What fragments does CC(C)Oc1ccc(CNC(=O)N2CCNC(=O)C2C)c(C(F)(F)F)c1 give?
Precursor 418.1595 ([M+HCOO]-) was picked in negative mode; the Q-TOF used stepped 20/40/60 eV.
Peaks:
113.0719 [8]
113.0767 [4]
186.0175 [18]
215.0208 [10]
258.0739 [6]
258.0780 [3]
372.1532 [100]
Collision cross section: 201.4
